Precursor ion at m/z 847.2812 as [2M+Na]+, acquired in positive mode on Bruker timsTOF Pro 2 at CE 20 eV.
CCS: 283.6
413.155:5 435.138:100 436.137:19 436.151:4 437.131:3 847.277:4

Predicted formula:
C22H24N2O4S
